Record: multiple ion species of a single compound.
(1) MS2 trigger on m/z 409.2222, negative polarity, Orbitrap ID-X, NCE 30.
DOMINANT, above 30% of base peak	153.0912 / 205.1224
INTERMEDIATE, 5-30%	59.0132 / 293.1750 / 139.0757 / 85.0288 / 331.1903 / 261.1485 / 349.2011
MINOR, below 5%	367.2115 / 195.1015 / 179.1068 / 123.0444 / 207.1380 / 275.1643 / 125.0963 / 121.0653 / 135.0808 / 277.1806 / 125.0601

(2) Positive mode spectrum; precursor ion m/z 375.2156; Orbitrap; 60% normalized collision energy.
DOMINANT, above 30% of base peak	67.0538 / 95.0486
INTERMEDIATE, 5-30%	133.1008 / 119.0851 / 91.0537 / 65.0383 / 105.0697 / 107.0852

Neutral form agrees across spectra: 410.2295 from 409.2222 as [M-H]-; 410.2295 from 375.2156 as [M+H-2H2O]+.
{"formula": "C22H34O7", "fragments": "from the [M+H-2H2O]+ precursor, 133.1008 C10H13+, 119.0851 C9H11+, 95.0486 C6H7O+, 91.0537 C7H7+, 67.0538 C5H7+", "class": "Prenol lipids", "np_class": "Terpenoids; Diterpenoids", "smiles": "CC1(C)CCC(O)C2(C)C1C(OC(C)=O)C(O)C1(C)OC(C)(C=C)CC(=O)C12O", "name": "Isoforskolin"}
